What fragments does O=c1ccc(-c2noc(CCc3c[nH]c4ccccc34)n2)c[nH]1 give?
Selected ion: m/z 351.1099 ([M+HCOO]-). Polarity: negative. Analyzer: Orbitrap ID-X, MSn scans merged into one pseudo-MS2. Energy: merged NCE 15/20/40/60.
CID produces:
above 30% of base peak: 119.025, 134.036, 142.066, 162.030, 305.104
5-30%: 41.003, 50.003, 92.014, 133.028
below 5%: 41.998, 168.045
